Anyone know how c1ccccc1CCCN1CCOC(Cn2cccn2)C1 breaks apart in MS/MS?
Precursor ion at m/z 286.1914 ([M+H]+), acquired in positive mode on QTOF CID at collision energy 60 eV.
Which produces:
m/z 65.0392 (I=3) "C5H5+" / m/z 69.0452 (I=11) "C3H5N2+" / m/z 70.0655 (I=4) "C4H8N+" / m/z 72.0813 (I=6) "C4H10N+" / m/z 80.0498 (I=14) "C5H6N+" / m/z 81.0453 (I=28) "C4H5N2+" / m/z 91.0550 (I=100) "C7H7+" / m/z 95.0606 (I=3) "C5H7N2+" / m/z 107.0613 (I=32) "C6H7N2+" / m/z 125.0720 (I=52) "C6H9N2O+"
